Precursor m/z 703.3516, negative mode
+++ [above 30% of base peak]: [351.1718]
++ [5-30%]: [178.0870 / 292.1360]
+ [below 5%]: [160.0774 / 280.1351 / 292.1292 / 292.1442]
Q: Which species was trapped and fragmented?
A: [2M-H]-
Q: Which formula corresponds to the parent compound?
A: C21H24N2O3
Q: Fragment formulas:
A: 351.1718 C21H23N2O3-; 292.1360 C19H18NO2-; 178.0870 C10H12NO2-
Q: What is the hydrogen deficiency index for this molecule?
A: 11
Q: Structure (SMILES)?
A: CC(=O)N1CCc2ccccc2C1CC(=O)N(C)Cc1cccc(O)c1
Q: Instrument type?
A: Bruker timsTOF Pro 2
Q: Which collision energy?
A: stepped 20/40/60 eV
Q: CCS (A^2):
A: 257.6
